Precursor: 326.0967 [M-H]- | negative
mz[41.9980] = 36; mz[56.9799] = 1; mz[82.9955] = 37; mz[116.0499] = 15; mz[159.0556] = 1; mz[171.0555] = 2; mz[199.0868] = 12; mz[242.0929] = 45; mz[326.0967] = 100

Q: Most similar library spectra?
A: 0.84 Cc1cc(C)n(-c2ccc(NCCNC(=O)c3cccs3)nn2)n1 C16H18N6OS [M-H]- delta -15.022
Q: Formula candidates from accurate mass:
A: C17H17N3O2S (-0.5 ppm), C15H19FNO4P (+1.2 ppm), C9H19ClFN7OS (-1.4 ppm); 29 CHNOPSFCl formulas within 5 ppm
Q: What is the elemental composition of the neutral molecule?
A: C17H17N3O2S
Q: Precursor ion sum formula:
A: C17H16N3O2S-
Q: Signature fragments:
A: 41.9980 = cyanate
Q: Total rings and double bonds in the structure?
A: 11
Q: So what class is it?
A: Organoheterocyclic compounds > Indoles and derivatives > Indolecarboxylic acids and derivatives
Q: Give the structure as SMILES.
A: O=C(NCCCNC(=O)c1cccs1)c1cc2ccccc2[nH]1
Q: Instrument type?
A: Orbitrap ID-X
Q: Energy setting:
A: NCE 20/30/45/60 merged
